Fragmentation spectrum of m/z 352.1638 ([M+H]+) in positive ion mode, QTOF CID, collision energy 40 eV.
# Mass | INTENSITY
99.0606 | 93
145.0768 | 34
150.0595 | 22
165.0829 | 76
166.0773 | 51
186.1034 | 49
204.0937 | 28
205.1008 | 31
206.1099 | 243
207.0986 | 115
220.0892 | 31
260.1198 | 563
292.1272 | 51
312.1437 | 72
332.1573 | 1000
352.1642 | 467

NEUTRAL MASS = 351.1558
FORMULA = C18H20F3N3O
RDBE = 9
SMILES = Cc1cc(C)n(-c2ccc(NC(=O)C3CCC(F)(F)CC3)cc2F)n1
